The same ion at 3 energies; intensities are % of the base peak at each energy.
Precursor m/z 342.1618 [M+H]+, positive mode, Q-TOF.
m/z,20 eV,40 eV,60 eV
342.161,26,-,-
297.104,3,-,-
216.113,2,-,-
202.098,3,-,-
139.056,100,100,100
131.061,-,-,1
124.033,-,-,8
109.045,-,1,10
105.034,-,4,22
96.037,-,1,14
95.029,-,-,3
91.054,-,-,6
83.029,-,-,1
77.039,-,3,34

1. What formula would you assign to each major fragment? 139.056 C8H8FO+; 105.034 C7H5O+; 96.037 C6H5F+; 77.039 C6H5+
2. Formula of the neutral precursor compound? C19H20FN3O2
3. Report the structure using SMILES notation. CCN(Cc1ccc(OC)c(F)c1)Cc1cc(=O)n2ccccc2n1
